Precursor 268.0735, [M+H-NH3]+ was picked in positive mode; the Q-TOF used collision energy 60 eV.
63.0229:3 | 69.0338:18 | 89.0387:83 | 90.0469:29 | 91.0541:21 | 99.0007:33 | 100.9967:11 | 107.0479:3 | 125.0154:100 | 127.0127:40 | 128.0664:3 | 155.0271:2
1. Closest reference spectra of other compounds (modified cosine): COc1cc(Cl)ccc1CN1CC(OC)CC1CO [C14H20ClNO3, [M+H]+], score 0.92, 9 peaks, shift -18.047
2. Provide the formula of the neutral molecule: C13H17ClN2O3
3. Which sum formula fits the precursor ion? C13H15ClNO3+
4. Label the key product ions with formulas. 125.0154 C7H6Cl+, 107.0479 C7H7O+, 99.0007 C5H4Cl+, 91.0541 C7H7+, 90.0469 C7H6+, 89.0387 C7H5+, 69.0338 C4H5O+
5. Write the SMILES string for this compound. Cc1cc(Cl)ccc1OCC(=O)NC(C)CC(N)=O
